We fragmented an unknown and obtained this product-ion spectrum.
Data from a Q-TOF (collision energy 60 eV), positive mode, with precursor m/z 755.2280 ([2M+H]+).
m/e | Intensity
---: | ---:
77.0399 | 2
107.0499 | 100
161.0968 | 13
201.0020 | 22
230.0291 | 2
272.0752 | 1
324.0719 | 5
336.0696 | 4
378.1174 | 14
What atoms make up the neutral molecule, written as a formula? C19H20FNO4S
SMILES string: CS(=O)(=O)c1ccc(F)c(C(=O)N(Cc2cccc(O)c2)CC2CC2)c1
